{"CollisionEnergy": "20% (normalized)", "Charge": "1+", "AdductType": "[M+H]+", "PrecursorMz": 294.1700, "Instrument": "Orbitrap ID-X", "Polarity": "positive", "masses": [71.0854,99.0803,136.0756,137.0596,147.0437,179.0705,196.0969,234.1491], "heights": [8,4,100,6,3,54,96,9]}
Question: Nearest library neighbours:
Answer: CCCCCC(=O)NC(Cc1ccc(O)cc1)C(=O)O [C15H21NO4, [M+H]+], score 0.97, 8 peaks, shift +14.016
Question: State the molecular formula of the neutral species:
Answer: C16H23NO4
Question: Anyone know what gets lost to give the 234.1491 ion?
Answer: C2H4O2
Question: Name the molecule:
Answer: Defensamide
Question: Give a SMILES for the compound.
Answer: CCCCCC(=O)NC(Cc1ccc(O)cc1)C(=O)OC
